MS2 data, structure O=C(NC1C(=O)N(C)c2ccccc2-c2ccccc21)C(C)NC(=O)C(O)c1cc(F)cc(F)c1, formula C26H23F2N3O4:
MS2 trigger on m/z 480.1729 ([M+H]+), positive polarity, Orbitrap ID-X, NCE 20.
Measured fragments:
194.0964 18
214.0674 2
239.1178 100
